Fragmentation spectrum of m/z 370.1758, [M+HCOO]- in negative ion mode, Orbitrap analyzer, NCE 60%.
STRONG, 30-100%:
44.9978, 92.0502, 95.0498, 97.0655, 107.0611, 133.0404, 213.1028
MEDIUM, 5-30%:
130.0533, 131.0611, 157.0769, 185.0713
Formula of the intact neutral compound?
C19H23N3O2
Calculate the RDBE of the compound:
10
Likely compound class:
Benzenoids > Benzene and substituted derivatives > Anilides
Assigned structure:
Nc1ccccc1NC(=O)CCCCCC(=O)Nc1ccccc1
